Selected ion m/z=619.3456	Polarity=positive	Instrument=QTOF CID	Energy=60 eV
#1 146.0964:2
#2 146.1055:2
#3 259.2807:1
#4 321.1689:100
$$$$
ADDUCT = [2M+Na]+
FORMULA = C17H22N4O
SMILES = CC(C)n1ccc(NC(=O)C2CCCN2c2ccccc2)n1
